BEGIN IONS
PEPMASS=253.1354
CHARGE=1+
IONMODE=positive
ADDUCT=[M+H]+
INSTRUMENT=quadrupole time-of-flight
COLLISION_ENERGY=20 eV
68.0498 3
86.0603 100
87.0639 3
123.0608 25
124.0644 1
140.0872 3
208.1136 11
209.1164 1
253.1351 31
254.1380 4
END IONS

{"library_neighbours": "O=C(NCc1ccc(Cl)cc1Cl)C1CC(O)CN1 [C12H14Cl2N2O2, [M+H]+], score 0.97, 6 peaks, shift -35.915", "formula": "C13H17FN2O2", "fragments": "208.1136 C12H15FNO+, 140.0872 C8H11FN+, 123.0608 C8H8F+, 86.0603 C4H8NO+, 68.0498 C4H6N+", "neutral_losses": "CH3NO (formamide (or NH3 + CO)) to 208.1136", "smiles": "Cc1ccc(CNC(=O)C2CC(O)CN2)cc1F"}
